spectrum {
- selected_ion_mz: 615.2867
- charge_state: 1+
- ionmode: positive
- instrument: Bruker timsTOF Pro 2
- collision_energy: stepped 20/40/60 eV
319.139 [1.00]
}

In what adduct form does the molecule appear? [2M+Na]+
Best-fit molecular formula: C13H20N4O4
Rings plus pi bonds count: 6
